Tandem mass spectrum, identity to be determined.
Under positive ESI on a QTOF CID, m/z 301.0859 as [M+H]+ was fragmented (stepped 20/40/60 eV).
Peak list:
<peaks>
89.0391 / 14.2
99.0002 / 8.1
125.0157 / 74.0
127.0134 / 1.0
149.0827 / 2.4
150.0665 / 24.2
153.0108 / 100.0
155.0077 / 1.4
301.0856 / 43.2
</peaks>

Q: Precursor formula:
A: C15H14ClN4O+
Q: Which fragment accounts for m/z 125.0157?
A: C7H6Cl+
Q: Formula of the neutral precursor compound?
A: C15H13ClN4O
Q: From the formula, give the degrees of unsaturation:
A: 11
Q: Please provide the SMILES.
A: Cc1cc(Cl)ccc1C(=O)N=c1ccnc2n(C)[nH]cc1-2
